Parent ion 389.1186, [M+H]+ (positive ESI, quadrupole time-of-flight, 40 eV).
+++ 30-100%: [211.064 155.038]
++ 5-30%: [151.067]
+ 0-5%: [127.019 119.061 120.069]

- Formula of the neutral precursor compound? C19H18ClFN4O2
- Anyone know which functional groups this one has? amide, aniline nitrogen, benzene ring, aryl fluoride, aryl chloride
- What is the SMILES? CCC(=O)Nc1ccc(Cl)c(NCc2nc(-c3ccc(C)c(F)c3)no2)c1
